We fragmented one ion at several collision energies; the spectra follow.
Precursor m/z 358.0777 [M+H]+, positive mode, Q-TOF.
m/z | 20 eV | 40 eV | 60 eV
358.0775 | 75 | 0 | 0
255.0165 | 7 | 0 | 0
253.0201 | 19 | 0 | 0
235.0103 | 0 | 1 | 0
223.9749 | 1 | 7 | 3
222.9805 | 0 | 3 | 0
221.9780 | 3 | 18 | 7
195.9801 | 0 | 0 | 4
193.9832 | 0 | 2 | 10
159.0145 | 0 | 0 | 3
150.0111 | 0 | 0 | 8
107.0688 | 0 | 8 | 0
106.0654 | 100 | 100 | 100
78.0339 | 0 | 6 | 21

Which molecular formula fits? C18H16ClN3OS. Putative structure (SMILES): CN(CCc1ccccn1)C(=O)c1csc(-c2ccc(Cl)cc2)n1.
